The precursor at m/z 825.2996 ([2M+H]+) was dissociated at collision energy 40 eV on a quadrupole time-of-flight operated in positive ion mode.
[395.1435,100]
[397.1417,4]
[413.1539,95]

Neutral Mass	412.1457
Formula	C22H24N2O4S
Precursor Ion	C44H49N4O8S2+
Smiles	CN(C(=O)c1cccc(S(=O)(=O)N2CC3CC4CC3C2C4O)c1)c1ccccc1
